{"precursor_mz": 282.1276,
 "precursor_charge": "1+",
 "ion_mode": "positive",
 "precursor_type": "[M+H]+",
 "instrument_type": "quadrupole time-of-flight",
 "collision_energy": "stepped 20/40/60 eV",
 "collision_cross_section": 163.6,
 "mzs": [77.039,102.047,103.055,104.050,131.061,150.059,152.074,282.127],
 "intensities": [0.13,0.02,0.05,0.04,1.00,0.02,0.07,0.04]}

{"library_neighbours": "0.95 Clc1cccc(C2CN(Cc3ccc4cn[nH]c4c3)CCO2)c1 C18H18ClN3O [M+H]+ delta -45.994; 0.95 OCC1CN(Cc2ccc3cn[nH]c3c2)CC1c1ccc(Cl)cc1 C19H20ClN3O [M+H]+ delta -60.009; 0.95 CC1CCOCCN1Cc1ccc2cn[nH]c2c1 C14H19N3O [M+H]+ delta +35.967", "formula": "C13H19N3O2S", "fragments": "152.074 C5H14NO2S+; 131.061 C8H7N2+; 77.039 C6H5+", "name": "ethyl[(1H-indazol-6-yl)methyl](2-methanesulfonylethyl)amine", "smiles": "C(c1ccc2cn[nH]c2c1)N(CC)CCS(C)(=O)=O"}
